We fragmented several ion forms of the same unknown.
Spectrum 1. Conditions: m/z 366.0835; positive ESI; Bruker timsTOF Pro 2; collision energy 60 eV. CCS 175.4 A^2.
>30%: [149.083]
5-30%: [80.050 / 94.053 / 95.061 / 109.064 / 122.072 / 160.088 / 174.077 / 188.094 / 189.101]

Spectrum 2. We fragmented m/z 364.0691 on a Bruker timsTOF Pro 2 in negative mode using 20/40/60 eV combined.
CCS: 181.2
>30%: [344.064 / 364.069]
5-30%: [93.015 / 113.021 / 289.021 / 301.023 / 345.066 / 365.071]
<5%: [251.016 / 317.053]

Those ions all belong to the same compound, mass 365.0762 from 366.0835 as [M+H]+; 365.0764 from 364.0691 as [M-H]-.
1. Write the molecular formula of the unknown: C15H13F2N5O2S
2. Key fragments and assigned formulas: from the [M+H]+ precursor, 174.077 C8H8N5+; 95.061 C5H7N2+
3. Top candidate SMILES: Cc1ccc(-n2nc(C)cc2NS(=O)(=O)c2ccc(F)cc2F)nn1
